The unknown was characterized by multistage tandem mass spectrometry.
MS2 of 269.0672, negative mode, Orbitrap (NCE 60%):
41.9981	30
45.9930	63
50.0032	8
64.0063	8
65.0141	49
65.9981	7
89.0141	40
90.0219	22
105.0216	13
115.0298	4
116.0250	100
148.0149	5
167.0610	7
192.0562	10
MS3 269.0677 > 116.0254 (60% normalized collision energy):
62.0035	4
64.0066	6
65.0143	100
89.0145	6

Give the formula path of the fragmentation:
C13H9N4O3- -(C7H7NO3)-> C6H2N3-
Adduct: [M-H]-. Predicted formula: C13H10N4O3. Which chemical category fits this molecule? Organoheterocyclic compounds > Benzoxadiazoles. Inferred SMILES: O=[N+]([O-])c1ccc(NCc2ccccc2)c2nonc12.
